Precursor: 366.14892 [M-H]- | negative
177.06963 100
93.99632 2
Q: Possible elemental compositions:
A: C17H25N3O4S (-1.0 ppm), C18H26FN3S2 (+2.7 ppm), C19H26ClNO4 (+3.2 ppm), C10H22FN9O3S (+3.2 ppm); 37 CHNOPSFCl formulas within 5 ppm
Q: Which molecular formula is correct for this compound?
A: C17H25N3O4S
Q: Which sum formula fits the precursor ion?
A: C17H24N3O4S-
Q: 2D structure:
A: CNS(=O)(=O)C1CCN(C(=O)NC2COc3c(C)cccc3C2)CC1
Q: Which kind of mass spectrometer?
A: Orbitrap ID-X
Q: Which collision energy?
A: NCE 20
